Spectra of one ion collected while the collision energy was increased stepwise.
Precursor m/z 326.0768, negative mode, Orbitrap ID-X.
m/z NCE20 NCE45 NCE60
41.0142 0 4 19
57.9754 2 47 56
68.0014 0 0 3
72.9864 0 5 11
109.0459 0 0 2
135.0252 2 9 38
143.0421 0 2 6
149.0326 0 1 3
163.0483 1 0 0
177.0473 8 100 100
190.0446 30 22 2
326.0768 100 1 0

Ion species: [M-H]-. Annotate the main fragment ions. 190.0446 C9H8N3S-, 135.0252 C8H4FO-. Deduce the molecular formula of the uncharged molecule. C17H14FN3OS. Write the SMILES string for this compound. c1(-c2ccccc2C)nnc(NC(=O)Cc2ccc(F)cc2)s1.
